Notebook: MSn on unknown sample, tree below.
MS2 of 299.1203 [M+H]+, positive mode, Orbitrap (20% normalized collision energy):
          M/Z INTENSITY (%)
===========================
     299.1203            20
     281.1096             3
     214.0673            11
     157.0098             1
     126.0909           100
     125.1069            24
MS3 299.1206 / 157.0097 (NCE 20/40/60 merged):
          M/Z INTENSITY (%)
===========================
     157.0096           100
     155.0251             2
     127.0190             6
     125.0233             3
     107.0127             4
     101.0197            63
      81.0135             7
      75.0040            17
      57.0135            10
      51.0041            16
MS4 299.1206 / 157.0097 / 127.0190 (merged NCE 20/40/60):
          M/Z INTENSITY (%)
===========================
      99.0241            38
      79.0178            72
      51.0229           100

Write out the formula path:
C14H17F2N2O3+, minus C7H14N2O gives C7H3F2O2+
FORMULA	C14H16F2N2O3
SMILES	CC(CN1CCCC1=O)NC(=O)c1c(F)ccc(O)c1F
